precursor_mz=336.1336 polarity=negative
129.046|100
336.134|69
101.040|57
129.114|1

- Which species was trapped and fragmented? [M-H]-
- Suggest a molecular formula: C17H18F3N3O
- Resolved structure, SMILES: O=C(NCC1CCCC(C(F)(F)F)C1)c1cnnc2ccccc12
- MS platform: Bruker timsTOF Pro 2
- Energy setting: stepped 20/40/60 eV
- CCS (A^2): 178.9
